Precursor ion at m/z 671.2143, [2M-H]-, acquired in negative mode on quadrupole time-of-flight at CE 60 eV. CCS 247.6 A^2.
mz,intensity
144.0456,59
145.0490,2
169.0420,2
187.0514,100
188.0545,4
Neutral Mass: 336.1110
Formula: C19H16N2O4
Fragments: 187.0514 C10H7N2O2-; 144.0456 C9H6NO-
Rdbe: 13
Smiles: O=C(NCC(C(=O)O)c1ccccc1)c1cc2ccccc2c(=O)[nH]1
